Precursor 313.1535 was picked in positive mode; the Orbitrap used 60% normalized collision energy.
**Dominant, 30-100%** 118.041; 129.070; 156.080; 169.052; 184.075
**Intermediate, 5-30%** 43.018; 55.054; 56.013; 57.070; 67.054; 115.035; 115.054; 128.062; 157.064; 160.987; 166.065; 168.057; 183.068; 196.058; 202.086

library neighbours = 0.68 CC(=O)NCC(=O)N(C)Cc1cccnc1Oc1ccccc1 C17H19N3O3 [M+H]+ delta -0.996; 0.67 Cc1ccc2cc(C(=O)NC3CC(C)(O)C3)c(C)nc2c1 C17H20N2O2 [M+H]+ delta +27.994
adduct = [M+H]+
neutral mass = 312.1474
candidate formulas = C11H17FN8O2 (+1.2 ppm), C18H20N2O3 (-3.7 ppm), C11H25N2O6P (+3.8 ppm); 19 CHNOPSFCl formulas within 5 ppm
formula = C18H20N2O3
fragments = 184.075 C12H10NO+, 183.068 C12H9NO+, 169.052 C11H7NO+, 156.080 C11H10N+, 67.054 C5H7+, 57.070 C4H9+, 55.054 C4H7+, 43.018 C2H3O+
rdbe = 10
smiles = COc1ccccc1-c1ccc(C(=O)NC2CCOCC2)nc1
